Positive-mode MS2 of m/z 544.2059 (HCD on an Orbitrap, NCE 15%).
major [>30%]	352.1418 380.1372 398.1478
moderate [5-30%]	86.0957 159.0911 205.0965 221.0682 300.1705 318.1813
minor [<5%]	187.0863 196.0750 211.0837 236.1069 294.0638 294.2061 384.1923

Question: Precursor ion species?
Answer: [M+H]+
Question: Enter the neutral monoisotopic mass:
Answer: 543.1982
Question: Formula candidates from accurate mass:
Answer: C15H36ClF2N9O4S2 (-0.4 ppm), C23H34N3O10P (+0.8 ppm), C23H38Cl2F2N3O3P (-1.8 ppm), C23H39Cl2NO9 (-2.9 ppm), C19H27F6N9OS (+4.2 ppm); 225 CHNOPSFCl formulas within 5 ppm
Question: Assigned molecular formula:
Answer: C23H34N3O10P
Question: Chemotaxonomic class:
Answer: Amino acids, peptides, and analogues
Question: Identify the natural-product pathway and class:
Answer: Amino acids and Peptides; Small peptides
Question: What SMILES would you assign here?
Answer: C(c1c[nH]c2ccccc12)C(NC(=O)C(CC(C)C)NP(=O)(O)OC1OC(C)C(O)C(O)C1O)C(=O)O
Question: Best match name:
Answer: phosphoramidon
